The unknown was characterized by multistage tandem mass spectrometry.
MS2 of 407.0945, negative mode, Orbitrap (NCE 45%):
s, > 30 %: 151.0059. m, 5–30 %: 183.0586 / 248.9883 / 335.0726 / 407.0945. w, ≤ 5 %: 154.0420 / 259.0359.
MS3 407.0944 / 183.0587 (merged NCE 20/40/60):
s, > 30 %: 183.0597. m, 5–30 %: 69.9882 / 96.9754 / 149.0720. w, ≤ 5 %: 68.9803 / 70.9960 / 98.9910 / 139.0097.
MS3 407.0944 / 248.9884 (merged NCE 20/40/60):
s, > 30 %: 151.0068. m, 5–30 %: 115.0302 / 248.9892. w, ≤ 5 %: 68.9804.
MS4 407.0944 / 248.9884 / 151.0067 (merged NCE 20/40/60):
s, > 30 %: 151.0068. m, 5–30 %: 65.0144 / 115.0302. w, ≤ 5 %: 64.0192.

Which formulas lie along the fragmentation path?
C18H20ClN4O3S-, minus C7H14N2O2 gives C11H6ClN2OS-
Question: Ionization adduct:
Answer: [M-H]-
Question: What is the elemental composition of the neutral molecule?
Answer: C18H21ClN4O3S
Question: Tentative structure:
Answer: CCOC(=O)N1CCN(C(=O)Cc2csc(Nc3cccc(Cl)c3)n2)CC1
